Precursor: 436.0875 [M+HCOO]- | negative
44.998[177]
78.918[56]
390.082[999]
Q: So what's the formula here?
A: C18H22BrN3O2
Q: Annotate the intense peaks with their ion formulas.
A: 390.082 C18H21BrN3O2-; 78.918 Br-
Q: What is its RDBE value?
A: 9
Q: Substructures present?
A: amide, alcohol, benzene ring, imidazole, aryl bromide
Q: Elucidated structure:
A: O=C(CCc1cccc(Br)c1)NC1CC(Cn2ccnc2)CC1O
Q: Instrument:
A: Orbitrap ID-X
Q: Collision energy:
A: NCE 20
